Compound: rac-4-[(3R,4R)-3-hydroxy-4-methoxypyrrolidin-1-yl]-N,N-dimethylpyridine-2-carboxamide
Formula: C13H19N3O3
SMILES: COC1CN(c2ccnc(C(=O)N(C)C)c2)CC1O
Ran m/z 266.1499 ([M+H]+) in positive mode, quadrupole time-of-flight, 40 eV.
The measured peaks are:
strong (>30%): 193.0979 [C10H13N2O2+]
medium (5-30%): 107.0608 [C6H7N2+] 211.1084 133.0765 [C8H9N2+] 135.0555 [C7H7N2O+] 160.0635 [C9H8N2O+]
weak (<5%): 143.0612 [C9H7N2+] 80.0504 [C5H6N+] 161.0715 [C9H9N2O+] 167.0822 149.0717 [C8H9N2O+]
